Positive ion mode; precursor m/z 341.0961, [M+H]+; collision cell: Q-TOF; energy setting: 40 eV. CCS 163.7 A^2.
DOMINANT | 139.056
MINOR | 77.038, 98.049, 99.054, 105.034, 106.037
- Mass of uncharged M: 340.0893
- Assigned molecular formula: C15H17FN2O4S
- Which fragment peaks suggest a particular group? 77.038 = phenyl
- Detected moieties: amide; methoxy; benzene ring; aryl fluoride
- Give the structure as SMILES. COc1ccc(CS(=O)C(C)C(=O)Nc2cc(C)no2)cc1F
